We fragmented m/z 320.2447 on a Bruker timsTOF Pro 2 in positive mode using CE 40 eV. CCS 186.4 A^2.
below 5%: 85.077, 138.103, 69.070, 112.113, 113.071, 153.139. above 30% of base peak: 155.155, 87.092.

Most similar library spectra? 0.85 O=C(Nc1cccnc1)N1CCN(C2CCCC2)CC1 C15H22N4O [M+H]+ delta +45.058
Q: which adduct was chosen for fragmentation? [M+H]+
Determine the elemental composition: C17H29N5O
What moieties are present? tertiary amine, urea, piperazine, pyrazole
Annotated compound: 4-cyclopentyl-N-[1-(2-methylpropyl)-1H-pyrazol-4-yl]piperazine-1-carboxamide
Annotated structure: CC(C)Cn1cc(NC(=O)N2CCN(C3CCCC3)CC2)cn1
